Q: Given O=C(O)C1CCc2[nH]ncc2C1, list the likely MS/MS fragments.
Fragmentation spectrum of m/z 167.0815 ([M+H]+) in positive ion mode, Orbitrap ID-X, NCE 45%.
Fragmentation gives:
ions <- data.frame(mass_to_charge = c(167.0812, 121.0756, 104.0491, 95.0488, 94.0647, 81.0568, 81.0443, 80.0491, 67.0539),
  i = c(6, 100, 5, 4, 36, 6, 13, 6, 4))
